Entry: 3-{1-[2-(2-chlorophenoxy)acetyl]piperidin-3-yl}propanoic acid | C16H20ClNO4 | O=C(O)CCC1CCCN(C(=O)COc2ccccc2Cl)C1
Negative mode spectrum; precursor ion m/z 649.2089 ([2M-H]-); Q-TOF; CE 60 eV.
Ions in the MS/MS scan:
strong (>30%): 156.1031 126.9953
medium (5-30%): 166.9891
CCS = 242.9
